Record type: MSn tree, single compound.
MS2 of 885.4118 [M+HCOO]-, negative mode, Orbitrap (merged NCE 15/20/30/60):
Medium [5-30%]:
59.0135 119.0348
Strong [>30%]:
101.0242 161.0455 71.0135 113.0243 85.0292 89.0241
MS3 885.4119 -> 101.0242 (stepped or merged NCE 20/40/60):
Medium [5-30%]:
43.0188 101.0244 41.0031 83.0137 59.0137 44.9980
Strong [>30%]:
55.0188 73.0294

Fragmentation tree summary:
C43H65O19- -(C39H60O16)-> C4H5O3-
Formula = C42H64O17
Smiles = C1(CO)OC(OCC2OC(OC3C(C)OC(OC4CCC5(C)C(=CCC6C5CCC5(C)C(C7=CC(=O)OC7)CCC65O)C4)CC3OC)C(O)C(O)C2O)C(O)C(O)C1O
